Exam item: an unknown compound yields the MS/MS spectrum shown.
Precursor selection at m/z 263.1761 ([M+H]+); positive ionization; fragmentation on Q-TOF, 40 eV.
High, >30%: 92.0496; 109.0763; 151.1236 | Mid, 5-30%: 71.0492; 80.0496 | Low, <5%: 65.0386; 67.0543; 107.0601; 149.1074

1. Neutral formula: C15H22N2O2
2. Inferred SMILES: CC(C)N(Cc1ccccn1)C(=O)CC1CCCO1
3. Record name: 2-(oxolan-2-yl)-N-(propan-2-yl)-N-[(pyridin-2-yl)methyl]acetamide
